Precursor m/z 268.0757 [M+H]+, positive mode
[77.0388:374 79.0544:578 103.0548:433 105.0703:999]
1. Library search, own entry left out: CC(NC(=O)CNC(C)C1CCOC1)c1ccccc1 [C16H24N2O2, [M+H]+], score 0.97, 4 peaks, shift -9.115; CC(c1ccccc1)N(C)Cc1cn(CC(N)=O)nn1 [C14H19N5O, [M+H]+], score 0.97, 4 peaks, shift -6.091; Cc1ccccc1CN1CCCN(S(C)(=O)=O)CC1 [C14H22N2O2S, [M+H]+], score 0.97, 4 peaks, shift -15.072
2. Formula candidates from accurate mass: C11H13N3O3S (+2.5 ppm), C16H10FNO2 (-4.2 ppm), C10H18ClNO3S (-4.4 ppm), C13H14ClNO3 (+8.2 ppm), C11H16ClF2NS (+9.1 ppm); 28 CHNOPSFCl formulas within 10 ppm
3. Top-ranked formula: C11H13N3O3S
4. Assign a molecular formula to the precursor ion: C11H14N3O3S+
5. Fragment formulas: 105.0703 C8H9+; 103.0548 C8H7+; 79.0544 C6H7+; 77.0388 C6H5+
6. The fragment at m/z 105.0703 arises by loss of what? C3H5N3O3S
7. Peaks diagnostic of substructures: 77.0388 = phenyl
8. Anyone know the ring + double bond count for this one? 7
9. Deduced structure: CCc1cccc(S(=O)(=O)Nc2nonc2C)c1
10. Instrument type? Bruker timsTOF Pro 2
11. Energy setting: 40 eV
12. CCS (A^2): 158.9
